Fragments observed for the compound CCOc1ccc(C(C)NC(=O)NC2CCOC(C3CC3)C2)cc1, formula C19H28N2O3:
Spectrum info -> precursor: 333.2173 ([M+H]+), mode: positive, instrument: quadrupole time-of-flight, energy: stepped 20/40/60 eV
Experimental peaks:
74.061,7 <C3H8NO+>
77.040,14 <C6H5+>
79.055,10 <C6H7+>
91.055,18 <C7H7+>
93.070,11 <C7H9+>
103.055,19 <C8H7+>
107.087,10 <C8H11+>
121.066,96 <C8H9O+>
125.097,9 <C8H13O+>
149.097,100 <C10H13O+>
185.129,7 <C9H17N2O2+>
333.217,14 <C19H29N2O3+>
Ion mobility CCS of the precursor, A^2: 185.4
